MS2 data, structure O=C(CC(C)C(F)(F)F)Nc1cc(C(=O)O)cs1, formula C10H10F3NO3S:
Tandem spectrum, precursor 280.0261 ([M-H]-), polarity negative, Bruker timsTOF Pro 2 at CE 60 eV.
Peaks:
abundant at m/z 80.9808; 81.9762; 90.0353; 98.0072; 114.0347.
less abundant at m/z 68.9963; 96.9996; 110.0066; 110.0410; 111.0157; 117.0152; 118.0286; 138.0378; 142.0289; 148.0221; 182.0443.
low abundance at m/z 70.9979; 130.9980; 134.0422; 158.0412.
CCS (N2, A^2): 154.7
